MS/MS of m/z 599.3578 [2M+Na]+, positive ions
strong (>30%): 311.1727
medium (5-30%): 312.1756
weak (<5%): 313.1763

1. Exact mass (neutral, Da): 288.1838
2. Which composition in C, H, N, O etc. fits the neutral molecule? C17H24N2O2
3. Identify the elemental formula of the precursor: C34H48N4NaO4+
4. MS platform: Bruker timsTOF Pro 2
5. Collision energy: 40 eV
6. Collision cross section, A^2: 262.6
